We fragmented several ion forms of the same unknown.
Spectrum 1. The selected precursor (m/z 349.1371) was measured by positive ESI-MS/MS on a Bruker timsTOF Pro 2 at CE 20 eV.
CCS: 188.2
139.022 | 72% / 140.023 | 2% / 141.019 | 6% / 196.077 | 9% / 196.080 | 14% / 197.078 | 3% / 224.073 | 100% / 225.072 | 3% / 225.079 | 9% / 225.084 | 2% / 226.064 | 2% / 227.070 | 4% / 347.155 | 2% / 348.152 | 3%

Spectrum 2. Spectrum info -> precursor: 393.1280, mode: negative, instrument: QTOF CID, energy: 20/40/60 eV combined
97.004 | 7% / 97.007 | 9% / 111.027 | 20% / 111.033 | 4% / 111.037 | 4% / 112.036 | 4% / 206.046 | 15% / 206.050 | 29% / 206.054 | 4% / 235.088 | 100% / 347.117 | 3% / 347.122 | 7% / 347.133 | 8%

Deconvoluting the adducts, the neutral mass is 348.1298 from 349.1371 as [M+H]+; 348.1298 from 393.1280 as [M+HCOO]-.
Q: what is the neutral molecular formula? C18H21FN2O2S. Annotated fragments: from the [M+HCOO]- precursor, 347.122 C18H20FN2O2S-, 235.088 C12H12FN2O2-, 112.036 C6H8S-, 111.033 C5H5NO2-, 111.027 C6H7S-. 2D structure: CCc1ccc(C(=O)N(CC)CC(=O)NCc2ccc(F)cc2)s1.
